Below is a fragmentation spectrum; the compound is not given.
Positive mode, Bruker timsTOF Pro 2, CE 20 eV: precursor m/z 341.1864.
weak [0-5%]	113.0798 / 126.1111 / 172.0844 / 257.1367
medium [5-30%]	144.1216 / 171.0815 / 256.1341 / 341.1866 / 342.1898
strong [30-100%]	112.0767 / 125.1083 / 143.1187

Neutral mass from [M+H]+: 341.1864 - 1.0073 = 340.1791 Da.
Accurate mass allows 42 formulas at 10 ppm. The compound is C20H24N2O3 (+1.3 ppm, 10 rings plus double bonds).
Can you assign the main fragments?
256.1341 C16H18NO2+, loss of C4H7NO
171.0815 C12H11O+, loss of C8H14N2O2
143.1187 C7H15N2O+, loss of C13H10O2
125.1083 C7H13N2+, loss of C13H12O3
112.0767 C6H10NO+, loss of C14H15NO2
Bond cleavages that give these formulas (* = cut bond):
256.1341 *CCN(C)C(=O)Cc1cccc2ccc(OC)cc12
171.0815 *Cc1cccc2ccc(OC)cc12
143.1187 *N(C)CCN1CCCC1=O
112.0767 *CCN1CCCC1=O
Answer: 2-(7-methoxynaphthalen-1-yl)-N-methyl-N-[2-(2-oxopyrrolidin-1-yl)ethyl]acetamide; C20H24N2O3; COc1ccc2cccc(CC(=O)N(C)CCN3CCCC3=O)c2c1
